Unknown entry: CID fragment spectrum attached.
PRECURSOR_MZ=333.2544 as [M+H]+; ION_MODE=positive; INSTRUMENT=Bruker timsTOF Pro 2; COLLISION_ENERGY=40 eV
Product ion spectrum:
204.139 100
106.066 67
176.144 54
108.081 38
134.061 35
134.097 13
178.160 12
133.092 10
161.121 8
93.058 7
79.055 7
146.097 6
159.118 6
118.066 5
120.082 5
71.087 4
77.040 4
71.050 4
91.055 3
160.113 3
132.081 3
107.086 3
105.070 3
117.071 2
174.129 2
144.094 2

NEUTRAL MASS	332.2464
PRECURSOR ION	C20H33N2O2+
FRAGMENTS	204.139 C13H18NO+; 178.160 C12H20N+; 176.144 C12H18N+; 161.121 C11H15N+; 134.097 C9H12N+; 134.061 C8H8NO+; 108.081 C7H10N+; 106.066 C7H8N+
FORMULA	C20H32N2O2
RDBE	6
GROUPS	amide; aniline nitrogen; benzene ring
SMILES	Cc1c(NC(C)C(C)C)cccc1C(=O)NC1CC(OC(C)C)C1
